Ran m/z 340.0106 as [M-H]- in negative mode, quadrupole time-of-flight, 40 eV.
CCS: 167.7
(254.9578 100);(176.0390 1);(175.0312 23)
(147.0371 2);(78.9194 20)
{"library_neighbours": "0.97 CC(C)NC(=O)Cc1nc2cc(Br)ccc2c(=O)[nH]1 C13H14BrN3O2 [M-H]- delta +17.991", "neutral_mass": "341.0175", "formula": "C13H13BrFN3O2", "smiles": "CC(C)NC(=O)Cc1nc2cc(F)c(Br)cc2c(=O)[nH]1"}
